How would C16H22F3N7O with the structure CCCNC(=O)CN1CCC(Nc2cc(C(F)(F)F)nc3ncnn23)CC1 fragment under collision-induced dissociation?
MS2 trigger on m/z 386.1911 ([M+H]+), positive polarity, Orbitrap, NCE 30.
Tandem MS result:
(183.1493 100) C10H19N2O+
(96.0807 93) C6H10N+
(299.1230 32) C12H14F3N6+
(129.1022 19) C6H13N2O+
(256.0807 19) C10H9F3N5+
(181.1336 8) C10H17N2O+
(386.1909 7) C16H23F3N7O+
(124.0757 6) C7H10NO+
(72.0807 5) C4H10N+
(44.0495 4) C2H6N+
(84.0805 3) C5H10N+
(143.1180 2) C7H15N2O+
